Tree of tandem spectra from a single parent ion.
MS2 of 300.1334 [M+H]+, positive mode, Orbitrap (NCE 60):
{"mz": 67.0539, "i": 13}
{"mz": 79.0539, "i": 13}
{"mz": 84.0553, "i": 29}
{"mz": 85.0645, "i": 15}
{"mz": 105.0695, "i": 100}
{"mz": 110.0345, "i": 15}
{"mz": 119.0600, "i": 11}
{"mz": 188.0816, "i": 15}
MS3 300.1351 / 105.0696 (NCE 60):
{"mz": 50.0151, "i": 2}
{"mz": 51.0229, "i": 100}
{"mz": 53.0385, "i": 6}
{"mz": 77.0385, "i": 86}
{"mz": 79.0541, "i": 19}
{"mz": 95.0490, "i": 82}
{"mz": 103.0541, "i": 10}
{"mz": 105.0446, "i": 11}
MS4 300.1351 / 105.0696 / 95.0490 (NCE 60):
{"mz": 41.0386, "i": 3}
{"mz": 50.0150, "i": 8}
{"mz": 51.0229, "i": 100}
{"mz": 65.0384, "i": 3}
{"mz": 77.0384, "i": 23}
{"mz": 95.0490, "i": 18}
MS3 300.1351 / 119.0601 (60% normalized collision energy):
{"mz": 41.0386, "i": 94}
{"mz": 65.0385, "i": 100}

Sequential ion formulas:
C16H18N3O3+, minus C8H9N3O3 gives C8H9+
1. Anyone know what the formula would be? C16H17N3O3
2. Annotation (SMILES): CC(c1ccccc1)n1ccc(NC(=O)C2(C(=O)O)CC2)n1
